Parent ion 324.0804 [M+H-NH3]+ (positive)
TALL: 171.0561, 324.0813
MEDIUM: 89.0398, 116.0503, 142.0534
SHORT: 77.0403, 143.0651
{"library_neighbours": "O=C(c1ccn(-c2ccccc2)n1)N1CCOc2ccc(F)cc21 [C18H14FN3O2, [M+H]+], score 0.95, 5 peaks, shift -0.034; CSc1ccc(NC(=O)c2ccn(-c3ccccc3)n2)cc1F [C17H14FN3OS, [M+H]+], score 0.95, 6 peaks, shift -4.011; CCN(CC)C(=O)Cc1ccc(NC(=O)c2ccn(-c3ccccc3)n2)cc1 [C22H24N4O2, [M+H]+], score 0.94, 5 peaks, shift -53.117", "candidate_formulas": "C15H10F2N8 (+0.1 ppm), C17H16N4O2S (+0.8 ppm), C22H13FN2O (-4.5 ppm); 91 CHNOPSFCl formulas within 10 ppm", "formula": "C17H16N4O2S", "precursor_ion": "C17H14N3O2S+", "fragments": "171.0561 C10H7N2O+; 142.0534 C9H6N2+", "smiles": "C(N)(=O)c1c(NC(=O)c2ccn(-c3ccccc3)n2)sc(C)c1C", "instrument": "Bruker timsTOF Pro 2", "collision_energy": "stepped 20/40/60 eV", "ccs": "175.9"}
